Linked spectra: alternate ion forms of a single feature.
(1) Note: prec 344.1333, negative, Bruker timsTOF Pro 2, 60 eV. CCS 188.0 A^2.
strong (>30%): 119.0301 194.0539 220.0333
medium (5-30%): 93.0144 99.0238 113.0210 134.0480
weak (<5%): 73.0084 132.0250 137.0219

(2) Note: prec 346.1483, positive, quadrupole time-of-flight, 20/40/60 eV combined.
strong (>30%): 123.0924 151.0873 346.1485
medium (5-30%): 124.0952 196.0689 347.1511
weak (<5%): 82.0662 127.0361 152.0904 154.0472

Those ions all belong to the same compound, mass 345.1406 from 344.1333 as [M-H]-, 345.1410 from 346.1483 as [M+H]+.
What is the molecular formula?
C17H17F2N5O
Assign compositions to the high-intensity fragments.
from the [M+H]+ precursor, 196.0689 C9H8F2N3+, 151.0873 C8H11N2O+
Translate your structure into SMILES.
Cc1nn(C)c(C)c1CC(=O)Nc1cc(-c2c(F)cccc2F)[nH]n1
